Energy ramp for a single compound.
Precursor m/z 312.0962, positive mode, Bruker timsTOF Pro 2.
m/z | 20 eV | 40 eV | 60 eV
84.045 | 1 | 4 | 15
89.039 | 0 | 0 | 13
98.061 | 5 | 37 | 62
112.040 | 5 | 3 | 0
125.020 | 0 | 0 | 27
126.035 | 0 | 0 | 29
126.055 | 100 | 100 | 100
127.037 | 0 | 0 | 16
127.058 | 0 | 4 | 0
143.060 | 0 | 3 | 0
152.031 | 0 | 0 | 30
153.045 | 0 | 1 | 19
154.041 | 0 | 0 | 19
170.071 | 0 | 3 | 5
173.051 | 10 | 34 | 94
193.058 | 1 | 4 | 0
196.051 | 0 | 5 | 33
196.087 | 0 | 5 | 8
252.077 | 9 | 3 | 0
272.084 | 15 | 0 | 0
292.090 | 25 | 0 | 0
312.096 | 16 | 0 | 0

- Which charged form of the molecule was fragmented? [M+H]+
- Major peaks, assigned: 292.090 C14H12F2N3O2+; 272.084 C14H11FN3O2+; 196.051 C11H6N3O+; 173.051 C10H6FN2+; 152.031 C8H4F2N+; 126.055 C6H8NO2+; 125.020 C7H3F2+; 98.061 C5H8NO+
- Give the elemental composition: C14H12F3N3O2
- Proposed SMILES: N#Cc1ccc(C(F)(F)F)c(NCCN2C(=O)CCC2=O)c1
- Structure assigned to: 3-{[2-(2,5-dioxopyrrolidin-1-yl)ethyl]amino}-4-(trifluoromethyl)benzonitrile
